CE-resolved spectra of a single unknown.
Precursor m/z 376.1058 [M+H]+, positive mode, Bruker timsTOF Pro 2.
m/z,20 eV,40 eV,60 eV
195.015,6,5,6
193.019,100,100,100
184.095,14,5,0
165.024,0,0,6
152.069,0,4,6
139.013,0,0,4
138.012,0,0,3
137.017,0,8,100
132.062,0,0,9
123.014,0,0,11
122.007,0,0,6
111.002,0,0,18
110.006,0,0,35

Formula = C14H16F3N5O2S
Smiles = COC1(C(F)(F)F)CCN(C(=O)Nc2c[nH]nc2-c2nccs2)CC1
